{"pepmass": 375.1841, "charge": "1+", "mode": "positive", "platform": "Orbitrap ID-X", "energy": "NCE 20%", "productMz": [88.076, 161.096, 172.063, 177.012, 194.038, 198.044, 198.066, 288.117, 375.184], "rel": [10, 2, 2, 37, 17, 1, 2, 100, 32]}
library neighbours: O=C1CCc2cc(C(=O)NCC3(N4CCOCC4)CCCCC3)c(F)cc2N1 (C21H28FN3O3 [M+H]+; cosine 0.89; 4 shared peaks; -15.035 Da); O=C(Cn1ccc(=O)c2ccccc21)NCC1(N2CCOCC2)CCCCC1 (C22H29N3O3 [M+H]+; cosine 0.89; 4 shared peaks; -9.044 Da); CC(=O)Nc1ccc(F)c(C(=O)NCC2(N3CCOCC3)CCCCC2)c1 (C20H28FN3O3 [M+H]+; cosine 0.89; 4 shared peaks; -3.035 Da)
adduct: [M+H]+
candidate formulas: C19H26N4O2S (-2.2 ppm), C20H27N2O3P (+2.4 ppm), C12H26N10S2 (-4.0 ppm); 40 CHNOPSFCl formulas within 5 ppm
formula: C19H26N4O2S
smiles: CC(NC(=O)c1ccc(-c2ccn[nH]2)s1)C1(N2CCOCC2)CCCC1
